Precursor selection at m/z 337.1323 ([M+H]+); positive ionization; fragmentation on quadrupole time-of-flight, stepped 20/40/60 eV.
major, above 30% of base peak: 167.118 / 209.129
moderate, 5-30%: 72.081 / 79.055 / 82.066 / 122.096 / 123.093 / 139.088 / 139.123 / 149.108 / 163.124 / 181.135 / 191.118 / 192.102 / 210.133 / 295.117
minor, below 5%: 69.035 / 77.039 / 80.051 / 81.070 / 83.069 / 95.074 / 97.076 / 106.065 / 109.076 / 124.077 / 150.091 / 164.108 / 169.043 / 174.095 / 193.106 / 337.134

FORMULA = C17H21ClN2O3
SMILES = CC(C)(Oc1ccc(Cl)cc1)C(=O)N1C2CCC1CC(=O)NC2
